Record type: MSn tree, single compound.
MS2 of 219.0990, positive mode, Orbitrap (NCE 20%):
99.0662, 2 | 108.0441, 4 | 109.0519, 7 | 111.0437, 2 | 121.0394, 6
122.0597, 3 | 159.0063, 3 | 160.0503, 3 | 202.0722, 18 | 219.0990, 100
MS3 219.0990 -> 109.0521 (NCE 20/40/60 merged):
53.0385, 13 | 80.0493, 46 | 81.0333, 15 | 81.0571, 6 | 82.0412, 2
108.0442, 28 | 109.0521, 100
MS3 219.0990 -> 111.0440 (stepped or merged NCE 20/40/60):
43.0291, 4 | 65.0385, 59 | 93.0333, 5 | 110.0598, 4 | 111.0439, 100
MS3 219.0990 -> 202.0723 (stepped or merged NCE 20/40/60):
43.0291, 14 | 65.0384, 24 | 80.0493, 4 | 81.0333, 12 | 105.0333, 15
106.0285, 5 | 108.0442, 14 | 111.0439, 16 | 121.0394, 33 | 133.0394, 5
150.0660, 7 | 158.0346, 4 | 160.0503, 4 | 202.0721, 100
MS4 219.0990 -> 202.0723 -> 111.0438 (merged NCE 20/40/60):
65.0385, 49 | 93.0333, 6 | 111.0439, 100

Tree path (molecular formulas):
C9H11N6O+ -(H3N)-> C9H8N5O+
ADDUCT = [M+H]+
FORMULA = C9H10N6O
SMILES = Nc1n[nH]c(N)c1N=Nc1ccc(O)cc1
